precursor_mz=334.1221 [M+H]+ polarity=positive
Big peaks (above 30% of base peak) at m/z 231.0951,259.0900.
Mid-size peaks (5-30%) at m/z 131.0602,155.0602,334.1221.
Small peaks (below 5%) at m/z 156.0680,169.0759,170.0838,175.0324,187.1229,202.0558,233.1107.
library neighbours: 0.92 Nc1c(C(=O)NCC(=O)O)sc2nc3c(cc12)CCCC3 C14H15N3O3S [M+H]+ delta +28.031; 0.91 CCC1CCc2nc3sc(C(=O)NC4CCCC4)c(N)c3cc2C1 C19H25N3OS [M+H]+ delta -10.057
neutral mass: 333.1147
formula: C16H19N3O3S
fragments: 259.0900 C14H15N2OS+, 231.0951 C13H15N2S+, 169.0759 C11H9N2+, 155.0602 C10H7N2+, 131.0602 C8H7N2+
smiles: CCC1CCc2nc(SCC(=O)NCC(=O)O)c(C#N)cc2C1
instrument: Orbitrap ID-X, MSn scans merged into one pseudo-MS2
collision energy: NCE 20/30/40/60 merged
